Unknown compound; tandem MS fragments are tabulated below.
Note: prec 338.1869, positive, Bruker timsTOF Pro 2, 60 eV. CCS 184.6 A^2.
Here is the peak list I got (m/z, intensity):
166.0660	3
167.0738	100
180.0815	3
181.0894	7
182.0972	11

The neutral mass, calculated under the [M+H]+ assumption, is 338.1869 - 1.0073 = 337.1796 Da.
With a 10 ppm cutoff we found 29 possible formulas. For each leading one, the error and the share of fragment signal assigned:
C13H23N9S -0.3 ppm, 95%
C20H23N3O2 +1.8 ppm, 100%
C15H21F2N7 -9.0 ppm, 95%
C18H22F3N3 +9.0 ppm, 95%
C16H19N9 +9.7 ppm, 100%
C20H23N3O2 or C16H19N9? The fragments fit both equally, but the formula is C20H23N3O2 (+1.8 ppm, RDBE 11).
Here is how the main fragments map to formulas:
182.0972 C13H12N+, loss of C7H12N2O2
181.0894 C13H11N+, loss of C7H13N2O2
180.0815 C13H10N+, loss of C7H14N2O2
167.0738 C12H9N+, loss of C8H15N2O2
166.0660 C12H8N+, loss of C8H16N2O2
Explained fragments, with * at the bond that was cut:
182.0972 *C(c1ccc(C)cc1)c1ccccn1
181.0894 *C(c1ccc(C)cc1)c1ccccn1
180.0815 *C(c1ccc(C)cc1)c1ccccn1
167.0738 *c1ccc(C(*)c2ccccn2)cc1
Best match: N-[(4-methylphenyl)(pyridin-2-yl)methyl]-7-oxoazepane-2-carboxamide (C20H23N3O2), SMILES Cc1ccc(C(NC(=O)C2CCCCC(=O)N2)c2ccccn2)cc1
